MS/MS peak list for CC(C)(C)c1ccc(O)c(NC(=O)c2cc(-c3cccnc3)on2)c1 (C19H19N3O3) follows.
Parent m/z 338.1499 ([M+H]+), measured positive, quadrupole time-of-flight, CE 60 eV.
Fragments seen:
68.0137 0.048 C3H2NO+;
77.0394 0.040 C6H5+;
78.0343 0.388 C5H4N+;
79.0421 0.970 C5H5N+;
80.0500 0.646 C5H6N+;
92.0500 0.314 C6H6N+;
102.0343 0.291;
103.0316 0.072;
104.0500 0.155;
105.0455 0.253;
106.0293 0.254 C6H4NO+;
118.0529 0.110 C7H6N2+;
119.0608 0.258 C7H7N2+;
120.0447 0.061 C7H6NO+;
129.0451 0.483 C8H5N2+;
130.0294 0.059 C8H4NO+;
132.0453 0.058;
134.0601 0.059;
147.0557 1.000 C8H7N2O+;
149.0839 0.054 C9H11NO+
